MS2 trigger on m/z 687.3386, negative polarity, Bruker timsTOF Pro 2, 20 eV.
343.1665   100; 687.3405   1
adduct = [2M-H]-
formula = C19H24N2O4
fragments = 343.1665 C19H23N2O4-
